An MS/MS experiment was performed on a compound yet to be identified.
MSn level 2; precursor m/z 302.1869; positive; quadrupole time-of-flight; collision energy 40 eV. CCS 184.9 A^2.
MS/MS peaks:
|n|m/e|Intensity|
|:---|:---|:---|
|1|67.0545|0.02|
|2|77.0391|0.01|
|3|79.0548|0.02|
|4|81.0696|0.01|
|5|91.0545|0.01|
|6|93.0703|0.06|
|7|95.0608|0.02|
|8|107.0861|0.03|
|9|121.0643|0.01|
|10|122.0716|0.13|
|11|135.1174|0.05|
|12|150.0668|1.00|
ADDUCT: [M+H]+
FORMULA: C17H23N3O2
SMILES: c12cnccc1N(C(=O)CCCC1CCCCC1)CC(=O)N2
